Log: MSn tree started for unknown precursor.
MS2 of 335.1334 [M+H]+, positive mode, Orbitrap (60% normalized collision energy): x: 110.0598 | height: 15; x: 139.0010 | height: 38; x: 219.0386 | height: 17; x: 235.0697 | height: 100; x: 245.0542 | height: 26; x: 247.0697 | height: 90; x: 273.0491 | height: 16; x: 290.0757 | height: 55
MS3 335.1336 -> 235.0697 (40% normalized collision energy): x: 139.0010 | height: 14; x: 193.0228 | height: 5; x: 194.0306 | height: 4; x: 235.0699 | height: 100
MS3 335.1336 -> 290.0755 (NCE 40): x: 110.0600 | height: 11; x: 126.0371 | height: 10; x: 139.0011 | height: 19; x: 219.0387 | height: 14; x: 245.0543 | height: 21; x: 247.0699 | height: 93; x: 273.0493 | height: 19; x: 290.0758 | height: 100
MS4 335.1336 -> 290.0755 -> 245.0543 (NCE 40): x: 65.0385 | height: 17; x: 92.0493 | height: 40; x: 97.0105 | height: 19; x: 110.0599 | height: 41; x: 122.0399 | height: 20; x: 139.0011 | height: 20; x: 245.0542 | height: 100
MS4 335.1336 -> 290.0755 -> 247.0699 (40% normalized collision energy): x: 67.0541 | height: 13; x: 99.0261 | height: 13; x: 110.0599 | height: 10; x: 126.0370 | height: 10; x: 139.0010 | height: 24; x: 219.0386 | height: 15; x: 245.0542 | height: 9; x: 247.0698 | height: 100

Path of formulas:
C16H20FN4OS+ -(C4H8N2O)-> C12H12FN2S+
C16H20FN4OS+ -(C2H7N)-> C14H13FN3OS+ -(CH3NO)-> C13H10FN2S+
C16H20FN4OS+ -(C2H7N)-> C14H13FN3OS+ -(CHNO)-> C13H12FN2S+
Elemental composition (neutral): C16H19FN4OS. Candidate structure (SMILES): CCNC(=O)N1CCCC(c2nnc(-c3ccccc3F)s2)C1.
